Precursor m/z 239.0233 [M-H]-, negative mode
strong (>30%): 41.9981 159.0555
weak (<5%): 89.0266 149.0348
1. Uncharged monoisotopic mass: 240.0302
2. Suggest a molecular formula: C10H9ClN2O3
3. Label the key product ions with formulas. 89.0266 C6H3N-, 41.9981 CNO-
4. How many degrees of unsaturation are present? 7
5. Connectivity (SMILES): O=C(O)c1ccc(Cl)c(N2CCNC2=O)c1
6. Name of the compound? 4-chloro-3-(2-oxoimidazolidin-1-yl)benzoic acid
7. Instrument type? Orbitrap ID-X
8. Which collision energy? 60% (normalized)
